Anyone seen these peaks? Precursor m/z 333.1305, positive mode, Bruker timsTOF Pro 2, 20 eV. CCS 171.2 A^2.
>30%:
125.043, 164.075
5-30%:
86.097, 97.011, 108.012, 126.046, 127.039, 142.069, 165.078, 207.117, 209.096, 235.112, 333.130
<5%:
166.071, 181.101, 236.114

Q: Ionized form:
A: [M+H]+
Q: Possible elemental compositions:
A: C14H24N2O3S2 (+1.2 ppm), C14H16F4N4O (-8.4 ppm), C17H17F5O (+9.8 ppm); 70 CHNOPSFCl formulas within 10 ppm
Q: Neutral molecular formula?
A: C14H24N2O3S2
Q: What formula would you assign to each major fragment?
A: 235.112 C9H19N2O3S+; 209.096 C7H17N2O3S+; 207.117 C8H19N2O2S+; 164.075 C6H14NO2S+; 142.069 C7H12NS+; 125.043 C7H9S+; 108.012 C2H6NO2S+; 97.011 C5H5S+
Q: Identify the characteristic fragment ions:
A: 86.097 = leucine/isoleucine immonium
Q: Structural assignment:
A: CCC(C)C(NS(C)(=O)=O)C(=O)NC(C)Cc1cccs1
